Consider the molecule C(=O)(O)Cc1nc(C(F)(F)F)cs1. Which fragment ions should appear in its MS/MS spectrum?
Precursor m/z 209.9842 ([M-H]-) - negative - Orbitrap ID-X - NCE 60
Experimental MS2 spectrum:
57.9751 [132] | 70.9829 [126] | 70.9955 [999] | 105.9752 [906] C5NS- | 118.9769 [101] C4HF2S- | 124.9671 [123] | 125.9814 [209] C5HFNS- | 145.9875 [460] C5H2F2NS-
